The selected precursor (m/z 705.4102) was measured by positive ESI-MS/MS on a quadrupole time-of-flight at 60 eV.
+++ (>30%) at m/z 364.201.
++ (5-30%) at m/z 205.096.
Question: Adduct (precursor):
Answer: [2M+Na]+
Question: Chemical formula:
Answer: C20H27N3O2
Question: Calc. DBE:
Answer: 9
Question: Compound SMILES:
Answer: C#CCN(Cc1ccc(C)cc1)C(=O)NCCC(=O)N1CCCCC1
